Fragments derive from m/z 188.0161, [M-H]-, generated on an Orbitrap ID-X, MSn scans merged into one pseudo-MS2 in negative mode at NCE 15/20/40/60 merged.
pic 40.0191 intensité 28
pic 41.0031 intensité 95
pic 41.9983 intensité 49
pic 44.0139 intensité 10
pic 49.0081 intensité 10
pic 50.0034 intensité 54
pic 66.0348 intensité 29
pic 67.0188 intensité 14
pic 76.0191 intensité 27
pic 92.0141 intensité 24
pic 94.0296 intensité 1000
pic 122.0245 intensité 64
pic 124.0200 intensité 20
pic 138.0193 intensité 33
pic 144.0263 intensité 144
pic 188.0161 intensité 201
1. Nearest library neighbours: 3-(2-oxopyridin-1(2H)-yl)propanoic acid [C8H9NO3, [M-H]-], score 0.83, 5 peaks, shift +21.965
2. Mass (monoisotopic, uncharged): 189.0237
3. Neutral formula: C7H5F2NO3
4. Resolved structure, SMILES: FC(F)Oc1cccc(C(=O)O)n1
5. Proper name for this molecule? 6-(Difluoromethoxy)picolinic acid
